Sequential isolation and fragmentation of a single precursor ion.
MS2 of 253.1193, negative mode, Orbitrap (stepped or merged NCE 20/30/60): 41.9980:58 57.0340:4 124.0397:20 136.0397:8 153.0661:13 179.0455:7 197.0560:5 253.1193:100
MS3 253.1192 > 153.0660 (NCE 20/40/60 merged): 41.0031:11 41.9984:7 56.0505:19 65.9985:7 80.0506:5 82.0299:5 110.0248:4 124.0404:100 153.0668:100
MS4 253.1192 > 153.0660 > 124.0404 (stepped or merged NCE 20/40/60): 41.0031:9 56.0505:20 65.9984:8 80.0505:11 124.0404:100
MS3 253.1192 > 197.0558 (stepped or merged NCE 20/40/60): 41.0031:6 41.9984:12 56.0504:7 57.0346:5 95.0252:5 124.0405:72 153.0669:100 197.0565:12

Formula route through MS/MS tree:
C12H17N2O4- -(C5H8O2)-> C7H9N2O2- -(CH3N)-> C6H6NO2-
C12H17N2O4- -(C4H8)-> C8H9N2O4-
{"adduct": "[M-H]-", "formula": "C12H18N2O4", "smiles": "CC(C)(C)OC(=O)N1CC2(CC(=O)CC(=O)N2)C1"}
